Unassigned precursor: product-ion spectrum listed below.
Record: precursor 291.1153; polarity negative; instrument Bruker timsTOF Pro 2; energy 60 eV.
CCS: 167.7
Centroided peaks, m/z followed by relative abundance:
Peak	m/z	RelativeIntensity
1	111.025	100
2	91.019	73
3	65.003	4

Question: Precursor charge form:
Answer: [M-H]-
Question: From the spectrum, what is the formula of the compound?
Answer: C15H17FN2O3
Question: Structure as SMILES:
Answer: Oc1cccc(F)c1C(=O)NCCCc1c(C)noc1C
Question: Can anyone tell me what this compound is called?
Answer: N-[3-(3,5-dimethyl-1,2-oxazol-4-yl)propyl]-2-fluoro-6-hydroxybenzamide
